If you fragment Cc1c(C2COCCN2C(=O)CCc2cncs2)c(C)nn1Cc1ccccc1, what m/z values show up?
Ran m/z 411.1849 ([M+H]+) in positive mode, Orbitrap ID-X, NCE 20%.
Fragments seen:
411.1847 1.00 <C22H27N4O2S+> | 225.0696 0.17 | 187.1230 0.19 <C12H15N2+> | 140.0164 0.03 <C6H6NOS+> | 91.0541 0.09 <C7H7+> | 86.0599 0.12 <C4H8NO+>
